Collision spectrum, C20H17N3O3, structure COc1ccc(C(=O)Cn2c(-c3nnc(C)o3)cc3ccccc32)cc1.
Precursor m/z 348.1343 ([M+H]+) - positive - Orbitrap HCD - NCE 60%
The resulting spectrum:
**Small peaks (<5%)** 42.034,69.045,89.038,128.049,134.060,143.060,146.060,161.047,185.071
**Mid-size peaks (5-30%)** 116.049,121.065,135.044,171.055,182.071
**Big peaks (>30%)** 144.044,212.082
